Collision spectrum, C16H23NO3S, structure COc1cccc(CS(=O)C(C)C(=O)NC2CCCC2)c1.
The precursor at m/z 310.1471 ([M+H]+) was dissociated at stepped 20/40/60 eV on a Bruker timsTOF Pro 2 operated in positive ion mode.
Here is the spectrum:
Peak m/z	77.039	78.047	91.055	106.042	121.065	140.107	141.115	153.037	158.118	310.148
Intensity	5	4	23	3	100	4	3	7	3	4
label	C6H5+	C6H6+	C7H7+	C7H6O+	C8H9O+	C8H14NO+	C8H15NO+	C8H9OS+	-	C16H24NO3S+
CCS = 169.4
